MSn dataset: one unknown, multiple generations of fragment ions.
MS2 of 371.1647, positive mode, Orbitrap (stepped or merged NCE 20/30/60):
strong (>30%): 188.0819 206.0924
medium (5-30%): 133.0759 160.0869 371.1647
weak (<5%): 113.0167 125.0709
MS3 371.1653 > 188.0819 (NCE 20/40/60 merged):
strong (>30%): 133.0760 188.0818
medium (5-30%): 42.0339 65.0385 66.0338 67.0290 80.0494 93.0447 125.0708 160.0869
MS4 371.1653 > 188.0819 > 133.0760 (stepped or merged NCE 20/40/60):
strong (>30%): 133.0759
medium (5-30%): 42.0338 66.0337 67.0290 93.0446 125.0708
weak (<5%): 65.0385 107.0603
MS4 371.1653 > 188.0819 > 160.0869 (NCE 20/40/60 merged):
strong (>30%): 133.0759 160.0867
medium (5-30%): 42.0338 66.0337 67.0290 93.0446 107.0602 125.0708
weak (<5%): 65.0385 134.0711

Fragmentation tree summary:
C18H23N6OS+ -(C8H13N3S)-> C10H10N3O+ -(C2HNO)-> C8H9N2+
C18H23N6OS+ -(C8H13N3S)-> C10H10N3O+ -(CO)-> C9H10N3+
Q: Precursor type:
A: [M+H]+
Q: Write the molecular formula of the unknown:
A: C18H22N6OS
Q: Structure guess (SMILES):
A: Cc1cc(C)n2nc(C)c(C(=O)NC3CCN(c4nccs4)CC3)c2n1
